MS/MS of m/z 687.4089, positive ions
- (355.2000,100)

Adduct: [2M+Na]+
Neutral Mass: 332.2100
Formula: C19H28N2O3
Fragments: 355.2000 C19H28N2NaO3+
Rdbe: 7
Instrument: Bruker timsTOF Pro 2
Collision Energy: stepped 20/40/60 eV
Ccs: 261.5
